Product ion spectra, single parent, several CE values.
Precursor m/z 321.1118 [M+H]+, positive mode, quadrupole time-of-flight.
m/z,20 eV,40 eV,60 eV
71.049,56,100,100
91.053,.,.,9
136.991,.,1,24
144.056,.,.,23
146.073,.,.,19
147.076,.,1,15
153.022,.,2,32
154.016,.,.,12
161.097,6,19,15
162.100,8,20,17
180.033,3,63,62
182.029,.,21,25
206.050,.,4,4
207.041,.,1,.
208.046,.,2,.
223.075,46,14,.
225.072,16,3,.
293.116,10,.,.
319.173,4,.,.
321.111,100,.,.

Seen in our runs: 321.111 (C15H18ClN4O2+) tops the low-energy scan, 71.049 (C4H7O+) tops the high-energy scan.
1. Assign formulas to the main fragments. 223.075 C10H12ClN4+, 180.033 C8H7ClN3+, 154.016 C6H5ClN3+, 153.022 C7H6ClN2+, 144.056 C8H6N3+, 136.991 C6H2ClN2+, 71.049 C4H7O+
2. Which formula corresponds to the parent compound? C15H17ClN4O2
3. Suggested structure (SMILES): N#Cc1cnc(N2CCN(C(=O)C3CCCO3)CC2)c(Cl)c1
